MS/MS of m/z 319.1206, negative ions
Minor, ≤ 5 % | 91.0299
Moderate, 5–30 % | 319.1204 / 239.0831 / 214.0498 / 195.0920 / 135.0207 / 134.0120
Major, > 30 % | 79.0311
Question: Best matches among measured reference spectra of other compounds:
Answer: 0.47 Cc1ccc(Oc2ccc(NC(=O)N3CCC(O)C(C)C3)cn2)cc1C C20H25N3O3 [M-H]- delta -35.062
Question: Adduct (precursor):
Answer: [M-H]-
Question: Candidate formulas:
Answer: C9H18FN8O2P (+1.4 ppm), C18H16N4O2 (+1.7 ppm), C12H23F3O4S (+3.0 ppm); 52 CHNOPSFCl formulas within 10 ppm
Question: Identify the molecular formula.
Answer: C18H16N4O2
Question: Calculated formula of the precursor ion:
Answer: C18H15N4O2-
Question: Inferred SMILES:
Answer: Cc1ccc(Oc2ccc(NC(=O)c3ccnnc3)cn2)cc1C
Question: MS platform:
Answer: Bruker timsTOF Pro 2
Question: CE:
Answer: 40 eV
Question: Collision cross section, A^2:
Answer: 186.3
